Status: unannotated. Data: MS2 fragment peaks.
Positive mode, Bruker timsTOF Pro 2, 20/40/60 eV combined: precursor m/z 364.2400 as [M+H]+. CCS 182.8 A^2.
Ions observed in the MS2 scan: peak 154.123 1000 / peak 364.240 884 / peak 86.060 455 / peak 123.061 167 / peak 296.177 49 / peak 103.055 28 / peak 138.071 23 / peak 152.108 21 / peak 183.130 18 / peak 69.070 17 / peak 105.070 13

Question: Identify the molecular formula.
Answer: C20H30FN3O2
Question: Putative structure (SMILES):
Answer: CN(C)Cc1cc(CNC(=O)C2COCCN2C2CCCC2)ccc1F
